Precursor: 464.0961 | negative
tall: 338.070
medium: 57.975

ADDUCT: [M-H]-
FORMULA: C23H20ClN5O2S
SMILES: O=C(NCCc1c[nH]c2ccc(Cl)cc12)c1cccc(NC(=O)c2nnc(C3CC3)s2)c1
NAME: N-(3-{[2-(5-CHLORO-1H-INDOL-3-YL)ETHYL]CARBAMOYL}PHENYL)-5-CYCLOPROPYL-1,3,4-THIADIAZOLE-2-CARBOXAMIDE
INSTRUMENT: Orbitrap ID-X
COLLISION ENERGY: NCE 20%
